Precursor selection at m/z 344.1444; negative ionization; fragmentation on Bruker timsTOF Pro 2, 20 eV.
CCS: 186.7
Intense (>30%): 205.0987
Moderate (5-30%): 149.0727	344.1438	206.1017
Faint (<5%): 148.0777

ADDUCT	[M-H]-
FORMULA	C18H23N3O2S
NAME	N-[1-(2,4-dimethyl-1,3-thiazol-5-yl)ethyl]-N-methyl-3-propanamidobenzamide
SMILES	CCC(=O)Nc1cccc(C(=O)N(C)C(C)c2sc(C)nc2C)c1
